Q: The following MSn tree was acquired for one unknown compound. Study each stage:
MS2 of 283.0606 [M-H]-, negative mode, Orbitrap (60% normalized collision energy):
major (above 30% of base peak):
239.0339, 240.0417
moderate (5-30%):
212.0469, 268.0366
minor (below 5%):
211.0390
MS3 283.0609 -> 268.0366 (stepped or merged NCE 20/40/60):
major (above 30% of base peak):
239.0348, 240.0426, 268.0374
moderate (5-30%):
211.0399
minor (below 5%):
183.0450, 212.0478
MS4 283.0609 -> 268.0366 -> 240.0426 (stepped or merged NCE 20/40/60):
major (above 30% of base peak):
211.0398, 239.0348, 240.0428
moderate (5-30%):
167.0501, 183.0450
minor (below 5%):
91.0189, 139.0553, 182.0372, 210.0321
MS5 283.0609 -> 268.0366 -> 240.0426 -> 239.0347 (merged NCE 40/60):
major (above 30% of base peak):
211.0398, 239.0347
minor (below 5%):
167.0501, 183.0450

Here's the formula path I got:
C16H11O5- -(CH3)-> C15H8O5- -(CO)-> C14H8O4- -(H)-> C14H7O4-
Formula: C16H12O5
Smiles: COc1c(O)c(C)cc2c1C(=O)c1c(O)cccc1C2=O
Name: Obtusifolin
